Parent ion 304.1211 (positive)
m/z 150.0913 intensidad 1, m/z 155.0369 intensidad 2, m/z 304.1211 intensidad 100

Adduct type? [M+H]+. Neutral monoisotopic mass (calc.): 303.1138. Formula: C16H18ClN3O. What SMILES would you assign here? COc1ccccc1N1CCN(c2ccncc2Cl)CC1. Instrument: Orbitrap ID-X. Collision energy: NCE 20.
